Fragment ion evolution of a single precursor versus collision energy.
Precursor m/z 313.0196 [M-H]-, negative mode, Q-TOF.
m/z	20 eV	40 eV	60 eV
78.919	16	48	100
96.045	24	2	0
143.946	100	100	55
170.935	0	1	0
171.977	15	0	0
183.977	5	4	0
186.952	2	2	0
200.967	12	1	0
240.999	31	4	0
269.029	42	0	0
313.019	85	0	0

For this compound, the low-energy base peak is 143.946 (C4H3BrN-) and the high-energy base peak is 78.919 (Br-).
{"fragments": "269.029 C11H14BrN2O-; 240.999 C9H10BrN2O-; 200.967 C6H6BrN2O-; 171.977 C6H7BrN-; 143.946 C4H3BrN-; 96.045 C5H6NO-; 78.919 Br-", "formula": "C12H15BrN2O3", "smiles": "C=CCN(CC(=O)O)C(=O)c1cc(Br)cn1CC"}
